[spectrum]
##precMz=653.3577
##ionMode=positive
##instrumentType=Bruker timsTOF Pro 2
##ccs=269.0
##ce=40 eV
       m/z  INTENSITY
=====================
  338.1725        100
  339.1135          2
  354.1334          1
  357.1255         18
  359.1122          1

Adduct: [2M+Na]+
Formula: C19H25NO3
Fragments: 338.1725 C19H25NNaO3+
